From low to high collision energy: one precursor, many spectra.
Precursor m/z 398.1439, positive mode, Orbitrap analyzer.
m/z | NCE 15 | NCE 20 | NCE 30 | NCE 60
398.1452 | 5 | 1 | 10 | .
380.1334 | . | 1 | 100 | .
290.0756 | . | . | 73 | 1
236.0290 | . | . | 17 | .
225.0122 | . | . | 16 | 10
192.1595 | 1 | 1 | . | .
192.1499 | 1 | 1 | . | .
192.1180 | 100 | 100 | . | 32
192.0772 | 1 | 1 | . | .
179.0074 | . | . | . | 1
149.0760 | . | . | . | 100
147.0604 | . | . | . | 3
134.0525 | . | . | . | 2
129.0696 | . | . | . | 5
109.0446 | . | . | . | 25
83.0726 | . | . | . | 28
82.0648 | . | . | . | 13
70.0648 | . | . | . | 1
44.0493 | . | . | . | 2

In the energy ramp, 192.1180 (C12H15FN+) starts as the base peak and 149.0760 (C10H10F+) ends as it.
- Which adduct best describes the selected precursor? [M+H]+
- For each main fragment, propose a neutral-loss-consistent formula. 380.1334 C20H19FN5S+, 192.1180 C12H15FN+, 149.0760 C10H10F+, 109.0446 C7H6F+, 83.0726 C5H9N+, 82.0648 C5H8N+
- Candidate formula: C20H20FN5OS
- Connectivity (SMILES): Cn1c(=O)c2sccc2n2c(CN3CCC(Cc4ccc(F)cc4)C3)nnc12
